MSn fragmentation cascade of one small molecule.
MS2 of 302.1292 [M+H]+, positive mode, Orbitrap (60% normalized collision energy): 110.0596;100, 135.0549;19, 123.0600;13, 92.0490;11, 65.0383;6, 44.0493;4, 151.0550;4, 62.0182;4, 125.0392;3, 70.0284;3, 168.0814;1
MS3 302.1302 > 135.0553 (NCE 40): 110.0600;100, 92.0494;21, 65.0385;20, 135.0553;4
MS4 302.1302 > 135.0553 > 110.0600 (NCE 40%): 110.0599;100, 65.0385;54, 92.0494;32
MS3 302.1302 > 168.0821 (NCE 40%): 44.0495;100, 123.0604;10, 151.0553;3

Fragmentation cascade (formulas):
C16H17FN3O2+ -(C9H10FNO)-> C7H7N2O+
C16H17FN3O2+ -(C7H6N2O)-> C9H11FNO+
- Neutral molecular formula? C16H16FN3O2
- Structure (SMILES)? O=C(NCc1ccccn1)N1CCOc2cccc(F)c2C1
